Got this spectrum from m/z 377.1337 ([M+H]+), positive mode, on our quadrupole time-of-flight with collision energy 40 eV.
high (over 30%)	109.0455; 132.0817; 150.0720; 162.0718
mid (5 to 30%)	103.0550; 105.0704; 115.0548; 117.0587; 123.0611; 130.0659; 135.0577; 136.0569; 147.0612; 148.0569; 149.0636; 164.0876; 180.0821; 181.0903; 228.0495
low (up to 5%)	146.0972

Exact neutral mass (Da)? 376.1257
Give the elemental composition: C19H21FN2O3S
Which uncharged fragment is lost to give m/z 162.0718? C9H13NO3S
Do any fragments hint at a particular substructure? 109.0455 = fluorobenzyl
Double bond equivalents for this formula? 10
Which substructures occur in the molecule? sulfonamide, benzene ring, morpholine, aryl fluoride
Predicted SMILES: O=S(=O)(N1CCc2ccccc2C1)N1CCOC(c2ccc(F)cc2)C1
Compound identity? 2-{[2-(4-fluorophenyl)morpholin-4-yl]sulfonyl}-1,2,3,4-tetrahydroisoquinoline
